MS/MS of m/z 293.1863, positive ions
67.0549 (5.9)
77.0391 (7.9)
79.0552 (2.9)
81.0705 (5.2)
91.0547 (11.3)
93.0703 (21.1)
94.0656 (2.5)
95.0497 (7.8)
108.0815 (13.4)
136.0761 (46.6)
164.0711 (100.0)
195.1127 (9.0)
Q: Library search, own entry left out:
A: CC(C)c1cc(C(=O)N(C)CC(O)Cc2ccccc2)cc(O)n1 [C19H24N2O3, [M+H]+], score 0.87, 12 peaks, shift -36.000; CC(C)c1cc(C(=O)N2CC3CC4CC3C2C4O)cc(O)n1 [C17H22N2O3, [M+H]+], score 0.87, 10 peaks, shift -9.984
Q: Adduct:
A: [M+H]+
Q: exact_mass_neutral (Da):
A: 292.1787
Q: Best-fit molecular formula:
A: C16H24N2O3
Q: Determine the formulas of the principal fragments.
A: 195.1127 C10H15N2O2+, 164.0711 C9H10NO2+, 136.0761 C8H10NO+, 108.0815 C7H10N+, 93.0703 C7H9+
Q: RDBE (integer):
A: 6
Q: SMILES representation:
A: CC(C)c1cc(C(=O)N(C)CC2CCCOC2)cc(O)n1
Q: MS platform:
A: Bruker timsTOF Pro 2
Q: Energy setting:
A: 40 eV
Q: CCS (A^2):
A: 172.3
